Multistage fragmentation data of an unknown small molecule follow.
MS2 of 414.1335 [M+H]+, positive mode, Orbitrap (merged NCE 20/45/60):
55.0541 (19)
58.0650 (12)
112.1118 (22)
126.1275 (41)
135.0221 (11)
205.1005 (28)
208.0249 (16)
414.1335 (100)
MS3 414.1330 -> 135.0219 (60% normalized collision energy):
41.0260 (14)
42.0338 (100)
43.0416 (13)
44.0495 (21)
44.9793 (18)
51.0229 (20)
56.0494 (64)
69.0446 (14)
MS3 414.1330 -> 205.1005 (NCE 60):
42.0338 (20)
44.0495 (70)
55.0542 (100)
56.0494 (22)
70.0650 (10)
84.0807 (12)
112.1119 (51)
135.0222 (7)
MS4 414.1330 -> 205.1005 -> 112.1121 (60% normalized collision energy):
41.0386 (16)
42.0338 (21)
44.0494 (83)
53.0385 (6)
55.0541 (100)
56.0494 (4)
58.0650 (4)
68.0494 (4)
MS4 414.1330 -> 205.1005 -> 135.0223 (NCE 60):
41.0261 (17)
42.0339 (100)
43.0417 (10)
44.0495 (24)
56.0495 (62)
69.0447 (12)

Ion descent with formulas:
C18H28N3O2S3+ -(C15H21NS2)-> C3H7N2O2S+
C18H28N3O2S3+ -(C10H11NS2)-> C8H17N2O2S+ -(CH3NO2S)-> C7H14N+
C18H28N3O2S3+ -(C10H11NS2)-> C8H17N2O2S+ -(C5H10)-> C3H7N2O2S+
Formula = C18H27N3O2S3
Name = N-[2-(2-METHYLPIPERIDIN-1-YL)ETHYL]-5-[4-(PROPAN-2-YL)-1,3-THIAZOL-2-YL]THIOPHENE-2-SULFONAMIDE
Smiles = CC(C)c1csc(-c2ccc(S(=O)(=O)NCCN3CCCCC3C)s2)n1
